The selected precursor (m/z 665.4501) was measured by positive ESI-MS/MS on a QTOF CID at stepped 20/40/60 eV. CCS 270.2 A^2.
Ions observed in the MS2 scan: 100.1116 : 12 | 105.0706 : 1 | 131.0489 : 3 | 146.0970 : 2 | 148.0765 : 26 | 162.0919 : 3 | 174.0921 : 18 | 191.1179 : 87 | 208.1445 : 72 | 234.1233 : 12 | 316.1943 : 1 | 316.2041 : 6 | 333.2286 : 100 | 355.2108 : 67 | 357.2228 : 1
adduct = [2M+H]+
formula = C18H28N4O2
precursor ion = C36H57N8O4+
fragments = 333.2286 C18H29N4O2+; 208.1445 C11H18N3O+; 191.1179 C11H15N2O+; 174.0921 C11H12NO+; 148.0765 C9H10NO+
smiles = CC(N)c1ccc(C(=O)NCCNC(=O)NC2CCCCC2)cc1
